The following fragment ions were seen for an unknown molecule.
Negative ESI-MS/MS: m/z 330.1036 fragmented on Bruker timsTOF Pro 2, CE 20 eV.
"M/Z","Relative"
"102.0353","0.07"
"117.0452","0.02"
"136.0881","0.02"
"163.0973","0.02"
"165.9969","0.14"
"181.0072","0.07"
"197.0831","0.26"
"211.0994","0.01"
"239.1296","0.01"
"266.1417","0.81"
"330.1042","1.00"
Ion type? [M-H]-
Exact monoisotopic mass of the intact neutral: 331.1103
Identify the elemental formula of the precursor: C15H16N5O2S-
Major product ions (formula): 181.0072 C7H5N2O2S-, 165.9969 C7H4NO2S-, 102.0353 C7H4N-
Any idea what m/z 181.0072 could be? C7H5N2O2S-
Identify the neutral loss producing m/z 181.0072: C8H11N3
What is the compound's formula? C15H17N5O2S
Equivalents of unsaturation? 10
Identify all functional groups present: nitrile, sulfonamide, benzene ring, piperidine
Deduced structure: Cc1nc(C2CCCN(S(=O)(=O)c3ccccc3C#N)C2)n[nH]1
